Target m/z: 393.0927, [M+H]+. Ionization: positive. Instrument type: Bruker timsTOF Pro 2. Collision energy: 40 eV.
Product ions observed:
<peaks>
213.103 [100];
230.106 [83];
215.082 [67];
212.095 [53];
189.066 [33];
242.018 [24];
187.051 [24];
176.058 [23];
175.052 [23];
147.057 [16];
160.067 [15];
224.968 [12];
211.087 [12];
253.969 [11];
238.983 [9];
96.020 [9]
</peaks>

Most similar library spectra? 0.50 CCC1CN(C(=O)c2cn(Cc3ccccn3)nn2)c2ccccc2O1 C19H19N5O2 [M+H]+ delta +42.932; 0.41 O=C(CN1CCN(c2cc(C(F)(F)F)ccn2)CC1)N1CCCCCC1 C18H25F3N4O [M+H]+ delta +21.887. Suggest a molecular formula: C17H21BrN4O2. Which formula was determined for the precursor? C17H22BrN4O2+. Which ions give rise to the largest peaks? 242.018 C10H13BrNO+; 96.020 C3H2N3O+. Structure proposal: CC1(C)CN(C(=O)c2cn(C(C)(C)C)nn2)c2ccc(Br)cc2O1. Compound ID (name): 7-bromo-4-(1-tert-butyl-1H-1,2,3-triazole-4-carbonyl)-2,2-dimethyl-3,4-dihydro-2H-1,4-benzoxazine.
